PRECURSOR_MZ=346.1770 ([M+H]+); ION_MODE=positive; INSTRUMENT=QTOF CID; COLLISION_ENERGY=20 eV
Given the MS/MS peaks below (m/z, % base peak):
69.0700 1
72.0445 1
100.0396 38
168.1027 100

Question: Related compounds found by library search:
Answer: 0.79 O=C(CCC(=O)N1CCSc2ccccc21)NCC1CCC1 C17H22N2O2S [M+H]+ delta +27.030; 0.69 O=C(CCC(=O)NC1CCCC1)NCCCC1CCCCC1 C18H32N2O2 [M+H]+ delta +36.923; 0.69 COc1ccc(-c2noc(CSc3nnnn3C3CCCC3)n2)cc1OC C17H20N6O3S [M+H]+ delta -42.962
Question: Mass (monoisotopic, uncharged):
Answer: 345.1689
Question: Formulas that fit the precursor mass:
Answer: C18H23N3O4 (+2.5 ppm), C15H27ClF3NO2 (+4.3 ppm), C11H28FN5O2S2 (+8.3 ppm); 48 CHNOPSFCl formulas within 10 ppm
Question: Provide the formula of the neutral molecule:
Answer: C18H23N3O4
Question: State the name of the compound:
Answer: N-cyclopentyl-3-[3-(3,4-dimethoxyphenyl)-1,2,4-oxadiazol-5-yl]propanamide
Question: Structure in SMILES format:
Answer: COc1ccc(-c2noc(CCC(=O)NC3CCCC3)n2)cc1OC
